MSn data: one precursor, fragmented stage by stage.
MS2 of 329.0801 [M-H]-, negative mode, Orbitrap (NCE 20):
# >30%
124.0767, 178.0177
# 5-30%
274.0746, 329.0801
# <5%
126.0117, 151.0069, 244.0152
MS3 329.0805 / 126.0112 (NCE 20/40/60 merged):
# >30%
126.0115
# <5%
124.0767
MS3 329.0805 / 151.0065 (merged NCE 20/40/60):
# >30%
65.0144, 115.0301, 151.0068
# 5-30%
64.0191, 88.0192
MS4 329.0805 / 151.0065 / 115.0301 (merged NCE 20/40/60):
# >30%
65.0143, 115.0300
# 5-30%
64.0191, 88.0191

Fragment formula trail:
C16H14ClN4O2-, minus C10H9N3O2 gives C6H5ClN-
C16H14ClN4O2-, minus C9H10N2O2 gives C7H4ClN2-, minus ClH gives C7H3N2-
What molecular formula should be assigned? C16H15ClN4O2. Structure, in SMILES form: CC(C)(C)c1cc(C(=O)C(C#N)=NNc2cccc(Cl)c2)no1. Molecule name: ESI-09.
